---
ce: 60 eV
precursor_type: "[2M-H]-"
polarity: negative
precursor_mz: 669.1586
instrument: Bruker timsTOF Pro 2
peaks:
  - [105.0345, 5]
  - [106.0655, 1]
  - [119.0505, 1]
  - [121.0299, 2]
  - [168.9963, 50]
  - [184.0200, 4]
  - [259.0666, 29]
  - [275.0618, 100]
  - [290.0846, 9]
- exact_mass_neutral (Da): 335.0827
- Elemental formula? C16H17NO5S
- Determine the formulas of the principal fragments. 290.0846 C15H16NO3S-, 168.9963 C7H5O3S-, 105.0345 C7H5O-
- SMILES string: COc1ccc(CC(=O)O)cc1S(=O)(=O)Nc1cccc(C)c1
- Proper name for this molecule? 2-{4-methoxy-3-[(3-methylphenyl)sulfamoyl]phenyl}acetic acid
